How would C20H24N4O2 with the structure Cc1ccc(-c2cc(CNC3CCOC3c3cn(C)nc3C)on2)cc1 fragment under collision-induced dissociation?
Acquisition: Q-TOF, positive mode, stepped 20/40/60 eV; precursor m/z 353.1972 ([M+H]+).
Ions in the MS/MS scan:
109.077, 37% = C6H9N2+
118.066, 8% = C8H8N+
144.082, 10% = C10H10N+
164.119, 6% = C9H14N3+
165.105, 6%
172.077, 10% = C11H10NO+
181.122, 8%
257.129, 14% = C15H17N2O2+
323.188, 13% = C19H23N4O+
335.188, 22% = C20H23N4O+
353.198, 100% = C20H25N4O2+
Ion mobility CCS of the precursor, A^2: 180.5
